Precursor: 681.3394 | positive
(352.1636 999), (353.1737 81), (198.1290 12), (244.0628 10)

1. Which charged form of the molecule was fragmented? [2M+Na]+
2. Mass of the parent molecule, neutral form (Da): 329.1739
3. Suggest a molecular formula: C18H23N3O3
4. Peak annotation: 352.1636 C18H23N3NaO3+
5. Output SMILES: COc1ccc(C(=O)N2CCC3C(C2)NC(=O)N3C)cc1C1CC1
6. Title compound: (3aR,7aS)-5-(3-cyclopropyl-4-methoxybenzoyl)-1-methyl-octahydro-1H-imidazo[4,5-c]pyridin-2-one
7. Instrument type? Bruker timsTOF Pro 2
8. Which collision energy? 40 eV
9. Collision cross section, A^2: 296.7
